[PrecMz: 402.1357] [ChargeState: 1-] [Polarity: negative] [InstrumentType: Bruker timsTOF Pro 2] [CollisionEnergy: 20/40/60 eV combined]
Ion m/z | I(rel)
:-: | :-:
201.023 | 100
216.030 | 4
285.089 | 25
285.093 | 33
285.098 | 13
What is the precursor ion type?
[M+HCOO]-
Which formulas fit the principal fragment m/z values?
285.093 C13H13N6S-; 201.023 C9H5N4S-
Can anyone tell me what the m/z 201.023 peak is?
C9H5N4S-
What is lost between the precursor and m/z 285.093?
C4H7NO3
So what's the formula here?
C16H19N7OS
Which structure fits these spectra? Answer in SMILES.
CCNC(=O)N1CCN(c2ccc3nnc(-c4ccsc4)n3n2)CC1
